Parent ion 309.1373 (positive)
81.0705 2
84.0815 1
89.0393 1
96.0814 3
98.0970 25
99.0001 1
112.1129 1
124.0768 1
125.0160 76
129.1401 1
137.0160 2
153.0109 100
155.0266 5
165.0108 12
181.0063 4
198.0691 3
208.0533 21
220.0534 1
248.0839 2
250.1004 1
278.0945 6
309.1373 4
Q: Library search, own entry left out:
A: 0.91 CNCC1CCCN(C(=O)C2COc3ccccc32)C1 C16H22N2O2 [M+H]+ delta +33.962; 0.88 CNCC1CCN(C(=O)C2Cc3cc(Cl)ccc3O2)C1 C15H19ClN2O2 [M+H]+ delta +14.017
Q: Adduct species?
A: [M+H]+
Q: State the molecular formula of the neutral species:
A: C16H21ClN2O2
Q: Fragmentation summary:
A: 153.0109 C8H6ClO+, 125.0160 C7H6Cl+, 98.0970 C6H12N+
Q: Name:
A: {[1-(5-chloro-2,3-dihydro-1-benzofuran-2-carbonyl)piperidin-3-yl]methyl}(methyl)amine
Q: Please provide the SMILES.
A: C(NC)C1CCCN(C(=O)C2Cc3cc(Cl)ccc3O2)C1
Q: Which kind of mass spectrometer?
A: Bruker timsTOF Pro 2
Q: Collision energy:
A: 40 eV
Q: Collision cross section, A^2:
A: 176.0
